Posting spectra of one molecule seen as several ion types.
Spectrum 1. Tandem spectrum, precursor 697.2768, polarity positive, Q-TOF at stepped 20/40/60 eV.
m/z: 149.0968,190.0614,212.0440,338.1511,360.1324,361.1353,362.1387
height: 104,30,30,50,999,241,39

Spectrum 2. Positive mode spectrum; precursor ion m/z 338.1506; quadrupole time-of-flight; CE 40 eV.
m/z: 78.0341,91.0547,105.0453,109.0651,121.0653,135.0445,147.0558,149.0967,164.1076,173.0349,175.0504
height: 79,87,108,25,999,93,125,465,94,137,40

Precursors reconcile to 337.1438 from 697.2768 as [2M+Na]+; 337.1433 from 338.1506 as [M+H]+.
Formula: C19H19N3O3
Fragments: from the [M+H]+ precursor, 173.0349 C9H5N2O2+, 164.1076 C10H14NO+, 149.0967 C10H13O+, 147.0558 C8H7N2O+, 121.0653 C8H9O+
Smiles: CCC(NC(=O)c1cnc2ccccn2c1=O)c1ccc(OC)cc1
Name: N-[1-(4-methoxyphenyl)propyl]-4-oxo-4H-pyrido[1,2-a]pyrimidine-3-carboxamide
